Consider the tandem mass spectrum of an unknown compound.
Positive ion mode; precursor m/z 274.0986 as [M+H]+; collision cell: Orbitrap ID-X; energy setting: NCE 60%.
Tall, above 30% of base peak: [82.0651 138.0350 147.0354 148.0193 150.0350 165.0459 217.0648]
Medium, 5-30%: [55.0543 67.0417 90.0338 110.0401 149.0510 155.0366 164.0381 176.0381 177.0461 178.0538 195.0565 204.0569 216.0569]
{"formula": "C14H12FN3O2", "rdbe": "10", "smiles": "CCCc1nc(-c2nc3cccc(F)c3c(=O)[nH]2)co1"}
